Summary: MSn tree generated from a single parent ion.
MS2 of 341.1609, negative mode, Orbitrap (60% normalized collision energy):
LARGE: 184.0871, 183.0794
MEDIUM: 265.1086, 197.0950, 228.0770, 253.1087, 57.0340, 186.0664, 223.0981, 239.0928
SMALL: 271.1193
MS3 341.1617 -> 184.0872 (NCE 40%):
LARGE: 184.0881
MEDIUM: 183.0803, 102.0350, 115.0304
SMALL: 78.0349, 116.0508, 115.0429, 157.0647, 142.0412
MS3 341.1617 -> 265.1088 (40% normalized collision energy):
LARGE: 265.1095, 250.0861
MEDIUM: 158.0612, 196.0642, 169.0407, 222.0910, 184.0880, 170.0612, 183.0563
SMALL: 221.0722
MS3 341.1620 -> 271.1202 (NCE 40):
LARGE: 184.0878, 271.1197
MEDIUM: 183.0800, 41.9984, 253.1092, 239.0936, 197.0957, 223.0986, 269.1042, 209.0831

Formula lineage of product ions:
C18H21N4O3- -(C7H11NO3)-> C11H10N3-
C18H21N4O3- -(C3H8O2)-> C15H13N4O-
C18H21N4O3- -(C4H6O)-> C14H15N4O2-
{"adduct": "[M-H]-", "formula": "C18H22N4O3", "smiles": "O=C(c1ccc(-c2n[nH]c(C3CC3)n2)cc1)N1CCOCC1CCO"}
